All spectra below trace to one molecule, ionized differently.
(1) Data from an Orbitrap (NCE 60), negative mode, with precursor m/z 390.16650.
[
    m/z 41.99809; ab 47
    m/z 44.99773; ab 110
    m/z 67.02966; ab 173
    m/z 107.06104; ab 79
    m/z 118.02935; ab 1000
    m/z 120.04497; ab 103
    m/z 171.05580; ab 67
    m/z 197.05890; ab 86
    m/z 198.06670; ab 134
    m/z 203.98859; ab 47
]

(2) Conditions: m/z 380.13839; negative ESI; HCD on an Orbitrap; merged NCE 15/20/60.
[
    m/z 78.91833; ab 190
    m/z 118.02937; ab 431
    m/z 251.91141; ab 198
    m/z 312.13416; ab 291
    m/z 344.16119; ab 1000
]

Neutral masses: 345.1683 from 390.16650 as [M+HCOO]-, 345.1690 from 380.13839 as [M+Cl]-.
Formula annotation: C18H23N3O4
Can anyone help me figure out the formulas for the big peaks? from the [M+Cl]- precursor, 344.16119 C18H22N3O4-, 312.13416 C17H18N3O3-, 118.02937 C7H4NO-
Annotation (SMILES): CCC(CC)n1nccc1C(=O)NC(C(=O)OC)c1cccc(O)c1
